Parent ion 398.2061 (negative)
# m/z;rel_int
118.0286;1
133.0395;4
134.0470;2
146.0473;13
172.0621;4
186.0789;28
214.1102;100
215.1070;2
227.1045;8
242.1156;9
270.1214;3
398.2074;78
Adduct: [M-H]-. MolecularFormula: C18H25N9O2. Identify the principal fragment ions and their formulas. 214.1102 C11H12N5-, 186.0789 C9H8N5-, 146.0473 C6H4N5-. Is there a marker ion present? 134.0470 = deprotonated adenine. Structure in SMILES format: OCC1(Cn2cnc3c(N4CCCC(c5nnn[nH]5)C4)ncnc32)CCOCC1. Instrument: Bruker timsTOF Pro 2. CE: 40 eV. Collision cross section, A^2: 188.8.
